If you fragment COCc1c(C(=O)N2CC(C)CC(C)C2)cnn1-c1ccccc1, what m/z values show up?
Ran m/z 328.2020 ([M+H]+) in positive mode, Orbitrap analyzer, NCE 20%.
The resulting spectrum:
111.117, 2 / 166.134, 2 (C9H16N3+) / 173.071, 8 (C10H9N2O+) / 185.071, 5 (C11H9N2O+) / 190.097, 10 (C10H12N3O+) / 296.176, 100 (C18H22N3O+) / 328.202, 12 (C19H26N3O2+)
